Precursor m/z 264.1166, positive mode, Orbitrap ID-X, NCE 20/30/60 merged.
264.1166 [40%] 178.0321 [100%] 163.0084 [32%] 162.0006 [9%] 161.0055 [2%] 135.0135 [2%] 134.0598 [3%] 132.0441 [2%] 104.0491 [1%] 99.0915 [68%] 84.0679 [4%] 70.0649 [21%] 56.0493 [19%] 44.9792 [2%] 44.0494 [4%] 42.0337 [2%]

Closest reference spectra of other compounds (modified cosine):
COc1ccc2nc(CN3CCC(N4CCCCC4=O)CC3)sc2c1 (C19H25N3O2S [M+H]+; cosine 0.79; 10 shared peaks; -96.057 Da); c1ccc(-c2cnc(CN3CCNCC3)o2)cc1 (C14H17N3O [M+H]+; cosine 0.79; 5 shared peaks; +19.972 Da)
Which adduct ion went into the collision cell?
[M+H]+
Which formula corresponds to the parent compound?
C13H17N3OS
Annotate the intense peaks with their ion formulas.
178.0321 C9H8NOS+; 163.0084 C8H5NOS+; 162.0006 C8H4NOS+; 99.0915 C5H11N2+; 84.0679 C4H8N2+; 70.0649 C4H8N+; 56.0493 C3H6N+; 44.0494 C2H6N+
Functional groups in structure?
methoxy; secondary amine; tertiary amine; benzene ring; piperazine; thiazole
Putative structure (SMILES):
COc1ccc2nc(CN3CCNCC3)sc2c1
